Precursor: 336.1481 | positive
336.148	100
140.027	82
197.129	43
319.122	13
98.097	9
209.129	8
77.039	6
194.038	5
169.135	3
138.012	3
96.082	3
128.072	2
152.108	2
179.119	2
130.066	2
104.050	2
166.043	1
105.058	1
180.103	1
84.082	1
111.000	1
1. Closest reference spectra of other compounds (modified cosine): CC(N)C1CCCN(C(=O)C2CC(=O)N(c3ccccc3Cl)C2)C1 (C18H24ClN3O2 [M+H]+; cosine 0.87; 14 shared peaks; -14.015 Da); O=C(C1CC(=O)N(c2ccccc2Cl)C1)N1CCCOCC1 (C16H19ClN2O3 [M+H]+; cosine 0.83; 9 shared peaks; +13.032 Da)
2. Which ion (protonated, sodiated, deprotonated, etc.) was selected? [M+H]+
3. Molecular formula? C17H22ClN3O2
4. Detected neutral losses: H3N (ammonia) to 319.122
5. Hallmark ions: 77.039 = phenyl
6. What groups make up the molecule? amide; lactam; primary amine; benzene ring; piperidine; aryl chloride
7. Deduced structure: NCC1CCCN(C(=O)C2CC(=O)N(c3ccccc3Cl)C2)C1
8. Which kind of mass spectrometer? Bruker timsTOF Pro 2
9. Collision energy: stepped 20/40/60 eV
10. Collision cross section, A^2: 177.4
